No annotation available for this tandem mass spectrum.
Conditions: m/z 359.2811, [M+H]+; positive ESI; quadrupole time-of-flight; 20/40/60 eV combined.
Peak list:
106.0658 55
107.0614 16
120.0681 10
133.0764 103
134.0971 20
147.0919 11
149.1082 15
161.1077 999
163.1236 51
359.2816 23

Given [M+H]+, one obtains M = 359.2811 - 1.0073 = 358.2738 Da.
There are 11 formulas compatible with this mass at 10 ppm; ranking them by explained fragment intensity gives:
C21H34N4O +1.6 ppm, 100%
C14H31FN10 +5.9 ppm, 13%
C18H35FN4O2 -1.6 ppm, 1%
Given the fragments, C21H34N4O is the most plausible formula (+1.6 ppm; RDBE 7).
Product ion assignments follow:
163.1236 C10H15N2+, loss of C11H20N2O
161.1077 C10H13N2+, loss of C11H22N2O
133.0764 C8H9N2+, loss of C13H26N2O
106.0658 C7H8N+, loss of C14H27N3O
Likely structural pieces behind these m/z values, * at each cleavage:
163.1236 *Cc1ccc(N2CCCC2)nc1
161.1077 *Cc1ccc(N2CCCC2)nc1
Identified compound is (6R,7R)-2-methyl-1-(propan-2-yl)-7-({[6-(pyrrolidin-1-yl)pyridin-3-yl]methyl}amino)-2-azaspiro[3.4]octan-6-ol; C21H34N4O; CC(C)C1N(C)CC12CC(O)C(NCc1ccc(N3CCCC3)nc1)C2
